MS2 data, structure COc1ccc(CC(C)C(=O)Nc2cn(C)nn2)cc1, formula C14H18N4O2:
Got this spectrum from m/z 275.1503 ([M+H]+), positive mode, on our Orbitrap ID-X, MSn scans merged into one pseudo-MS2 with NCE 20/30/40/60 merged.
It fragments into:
+++ [above 30% of base peak]	121.0646 [C8H9O+]; 78.0463 [C6H6+]
++ [5-30%]	275.1506 [C14H19N4O2+]; 229.1337; 188.1071; 149.0960 [C10H13O+]; 99.0664 [C3H7N4+]; 95.0491 [C6H7O+]; 91.0541 [C7H7+]; 77.0385 [C6H5+]; 65.0385 [C5H5+]; 51.0229 [C4H3+]
+ [below 5%]	257.1399 [C14H17N4O+]; 106.0412 [C7H6O+]; 70.0524; 52.0307 [C4H4+]
